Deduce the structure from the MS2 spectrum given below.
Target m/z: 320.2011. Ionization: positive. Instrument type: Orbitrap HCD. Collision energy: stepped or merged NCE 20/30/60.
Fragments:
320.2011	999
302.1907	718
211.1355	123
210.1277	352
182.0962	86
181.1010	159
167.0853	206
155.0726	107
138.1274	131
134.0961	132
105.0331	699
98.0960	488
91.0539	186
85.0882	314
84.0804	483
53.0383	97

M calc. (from [M+H]+): 320.2011 - 1.0073 = 319.1938 Da
8 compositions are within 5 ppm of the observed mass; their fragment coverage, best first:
C22H25NO +0.7 ppm, 83%
C19H26FNO2 -2.9 ppm, 81%
C12H23F2N7O +1.9 ppm, 67%
C14H29N3O3S +2.7 ppm, 46%
Rather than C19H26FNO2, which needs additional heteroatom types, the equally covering C22H25NO is selected (+0.7 ppm, RDBE 11).
Key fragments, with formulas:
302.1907 C22H24N+, loss of water (H2O)
210.1277 C15H16N+, loss of C7H10O
181.1010 C14H13+, loss of C8H13NO
167.0853 C13H11+, loss of C9H15NO
105.0331 C7H5O+, loss of C15H21N
98.0960 C6H12N+, loss of C16H14O
91.0539 C7H7+, loss of C15H19NO
85.0882 C5H11N+, loss of C17H15O
84.0804 C5H10N+, loss of C17H16O; tetrahydropyridinium (piperidine type)
Name: 1,1-diphenyl-5-piperidin-1-ylpent-3-yn-1-ol; Formula: C22H25NO; SMILES: c1ccccc1C(O)(CC#CCN1CCCCC1)c1ccccc1
